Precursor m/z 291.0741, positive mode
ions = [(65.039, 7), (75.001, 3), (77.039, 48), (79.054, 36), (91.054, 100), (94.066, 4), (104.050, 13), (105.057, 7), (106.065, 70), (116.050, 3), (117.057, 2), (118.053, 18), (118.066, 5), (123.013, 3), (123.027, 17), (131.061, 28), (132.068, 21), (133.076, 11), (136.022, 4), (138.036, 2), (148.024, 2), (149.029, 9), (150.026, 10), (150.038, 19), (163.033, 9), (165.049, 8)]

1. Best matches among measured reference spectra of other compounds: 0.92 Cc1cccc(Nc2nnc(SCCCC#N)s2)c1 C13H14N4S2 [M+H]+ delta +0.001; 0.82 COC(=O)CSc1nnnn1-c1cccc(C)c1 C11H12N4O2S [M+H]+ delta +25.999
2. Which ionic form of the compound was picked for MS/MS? [M+H]+
3. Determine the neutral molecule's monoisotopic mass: 290.0660
4. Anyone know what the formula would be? C13H14N4S2
5. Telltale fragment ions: 77.039 = phenyl
6. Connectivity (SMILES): C(#N)CCCSc1nnc(Nc2ccc(C)cc2)s1
7. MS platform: Bruker timsTOF Pro 2
8. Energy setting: 60 eV
9. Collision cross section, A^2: 165.7
